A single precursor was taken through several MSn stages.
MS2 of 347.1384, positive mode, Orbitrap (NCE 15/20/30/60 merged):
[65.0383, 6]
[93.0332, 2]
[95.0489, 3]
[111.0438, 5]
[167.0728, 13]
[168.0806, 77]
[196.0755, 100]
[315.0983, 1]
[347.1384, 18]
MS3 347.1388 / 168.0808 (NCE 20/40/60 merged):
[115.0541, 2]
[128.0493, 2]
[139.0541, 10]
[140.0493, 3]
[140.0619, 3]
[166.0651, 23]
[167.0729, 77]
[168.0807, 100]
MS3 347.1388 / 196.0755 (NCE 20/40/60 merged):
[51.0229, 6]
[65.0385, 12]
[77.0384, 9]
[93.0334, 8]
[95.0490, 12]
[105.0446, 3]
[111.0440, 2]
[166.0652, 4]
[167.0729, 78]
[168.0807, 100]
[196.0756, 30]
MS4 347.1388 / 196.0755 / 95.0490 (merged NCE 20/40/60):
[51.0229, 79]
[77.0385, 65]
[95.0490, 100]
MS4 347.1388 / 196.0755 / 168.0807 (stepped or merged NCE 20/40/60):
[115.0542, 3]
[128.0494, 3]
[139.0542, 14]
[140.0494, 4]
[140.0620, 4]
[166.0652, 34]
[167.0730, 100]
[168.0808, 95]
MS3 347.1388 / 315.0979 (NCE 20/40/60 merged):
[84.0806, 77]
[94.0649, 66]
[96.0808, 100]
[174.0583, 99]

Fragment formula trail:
C21H19N2O3+, minus C9H9NO3 gives C12H10N+
C21H19N2O3+, minus C8H9NO2 gives C13H10NO+, minus C7H3N gives C6H7O+
C21H19N2O3+, minus C8H9NO2 gives C13H10NO+, minus CO gives C12H10N+
adduct: [M+H]+
formula: C21H18N2O3
smiles: CC(=O)Nc1cccc(OC(=O)N(c2ccccc2)c2ccccc2)c1
